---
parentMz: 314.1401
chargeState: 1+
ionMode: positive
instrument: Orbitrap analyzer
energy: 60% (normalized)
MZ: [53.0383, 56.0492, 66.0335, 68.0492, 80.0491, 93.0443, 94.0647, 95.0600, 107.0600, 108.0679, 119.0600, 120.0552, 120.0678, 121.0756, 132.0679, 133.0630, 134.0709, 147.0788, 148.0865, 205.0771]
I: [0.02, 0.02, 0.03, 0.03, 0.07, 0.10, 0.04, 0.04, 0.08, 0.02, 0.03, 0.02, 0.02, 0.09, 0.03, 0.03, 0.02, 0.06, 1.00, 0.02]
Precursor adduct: [M+H]+
What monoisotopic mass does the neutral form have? 313.1339
Which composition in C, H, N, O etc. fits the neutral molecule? C16H16FN5O
Calculate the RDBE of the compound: 11
Functional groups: aniline nitrogen; benzene ring; aryl fluoride
Give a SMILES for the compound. Cc1ccc(N2CC(N(C)c3nc4ccc(F)cc4o3)C2)nn1
